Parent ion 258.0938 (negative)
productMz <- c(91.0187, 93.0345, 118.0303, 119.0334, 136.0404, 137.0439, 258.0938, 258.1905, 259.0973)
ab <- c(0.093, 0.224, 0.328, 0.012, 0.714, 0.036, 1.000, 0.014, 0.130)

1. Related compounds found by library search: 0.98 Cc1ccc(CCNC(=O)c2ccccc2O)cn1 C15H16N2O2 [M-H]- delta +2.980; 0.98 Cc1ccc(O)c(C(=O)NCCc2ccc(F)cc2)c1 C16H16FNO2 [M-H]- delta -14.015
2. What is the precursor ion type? [M-H]-
3. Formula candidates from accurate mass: C15H14FNO2 (+0.8 ppm), C10H15ClFN5 (+4.1 ppm), C15H17NOS (-7.8 ppm), C10H17N3O3S (+7.8 ppm), C9H16F3NO4 (-8.0 ppm); 19 CHNOPSFCl formulas within 10 ppm
4. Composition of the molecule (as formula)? C15H14FNO2
5. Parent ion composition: C15H13FNO2-
6. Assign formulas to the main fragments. 136.0404 C7H6NO2-, 118.0303 C7H4NO-, 93.0345 C6H5O-
7. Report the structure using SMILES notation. O=C(NCCc1ccc(F)cc1)c1ccccc1O
8. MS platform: Bruker timsTOF Pro 2
9. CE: stepped 20/40/60 eV
10. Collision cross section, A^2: 160.3
